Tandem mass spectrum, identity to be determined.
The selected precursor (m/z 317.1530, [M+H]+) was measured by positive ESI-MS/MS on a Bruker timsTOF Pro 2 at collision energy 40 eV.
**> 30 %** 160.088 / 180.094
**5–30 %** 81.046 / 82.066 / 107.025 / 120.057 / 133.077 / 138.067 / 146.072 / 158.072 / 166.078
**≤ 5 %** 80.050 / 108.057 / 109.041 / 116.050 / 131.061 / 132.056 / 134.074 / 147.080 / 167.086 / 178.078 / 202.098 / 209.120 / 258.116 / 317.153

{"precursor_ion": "C15H18FN6O+", "fragments": "180.094 C9H11FN3+, 107.025 C5H3N2O+, 82.066 C5H8N+", "formula": "C15H17FN6O", "rdbe": "10", "smiles": "CN(CC1CC(F)CN1c1ccncn1)C(=O)c1ccnnc1"}
